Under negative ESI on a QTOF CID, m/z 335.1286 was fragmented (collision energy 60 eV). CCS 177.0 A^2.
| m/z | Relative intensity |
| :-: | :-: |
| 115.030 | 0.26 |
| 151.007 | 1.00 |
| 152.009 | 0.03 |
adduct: [M-H]-
neutral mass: 336.1353
formula: C16H21ClN4O2
smiles: CCC(NC(=O)c1cc(Cl)ccc1-n1cncn1)C(O)C(C)C
name: 5-chloro-N-(4-hydroxy-5-methylhexan-3-yl)-2-(1H-1,2,4-triazol-1-yl)benzamide
